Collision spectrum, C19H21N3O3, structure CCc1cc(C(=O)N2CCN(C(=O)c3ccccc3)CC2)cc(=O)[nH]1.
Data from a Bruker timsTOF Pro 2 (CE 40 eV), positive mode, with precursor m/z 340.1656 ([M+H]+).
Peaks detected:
mass = [77.039, 79.055, 94.066, 105.034, 122.060, 150.055]
intensity = [29, 4, 3, 100, 10, 6]
